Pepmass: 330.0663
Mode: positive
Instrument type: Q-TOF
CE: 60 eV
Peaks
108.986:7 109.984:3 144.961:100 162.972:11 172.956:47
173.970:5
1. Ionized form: [M+H]+
2. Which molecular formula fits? C15H17Cl2NO3
3. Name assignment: 3-[1-(2,4-dichlorobenzoyl)piperidin-3-yl]propanoic acid
4. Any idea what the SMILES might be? O=C(O)CCC1CCCN(C(=O)c2ccc(Cl)cc2Cl)C1
